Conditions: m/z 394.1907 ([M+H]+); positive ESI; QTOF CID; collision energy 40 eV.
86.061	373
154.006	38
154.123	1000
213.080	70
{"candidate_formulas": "C20H28ClN3O3 (+3.8 ppm), C14H26F2N7O2P (-4.9 ppm), C15H29Cl2N7O (+6.0 ppm), C12H25FN9O3P (+8.2 ppm), C15H23N9O4 (-9.9 ppm); 81 CHNOPSFCl formulas within 10 ppm", "formula": "C20H28ClN3O3", "groups": "amide, tertiary amine, benzene ring, morpholine, aryl chloride", "smiles": "CCCNC(=O)c1ccc(NC(=O)C2COCCN2CC2CCC2)cc1Cl", "name": "N-[3-chloro-4-(propylcarbamoyl)phenyl]-4-(cyclobutylmethyl)morpholine-3-carboxamide"}
